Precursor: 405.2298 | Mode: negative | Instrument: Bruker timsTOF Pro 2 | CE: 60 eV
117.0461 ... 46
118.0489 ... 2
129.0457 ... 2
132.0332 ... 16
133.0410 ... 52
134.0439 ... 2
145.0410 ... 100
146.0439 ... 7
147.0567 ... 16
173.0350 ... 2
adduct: [M-H]-
neutral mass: 406.2369
formula: C24H30N4O2
fragments: 145.0410 C8H5N2O-; 133.0410 C7H5N2O-; 117.0461 C7H5N2-
name: N-[(2-{[cyclohexyl(methyl)amino]methyl}phenyl)methyl]-2-(2-oxo-2,3-dihydro-1H-1,3-benzodiazol-1-yl)acetamide
smiles: CN(Cc1ccccc1CNC(=O)Cn1c(=O)[nH]c2ccccc21)C1CCCCC1
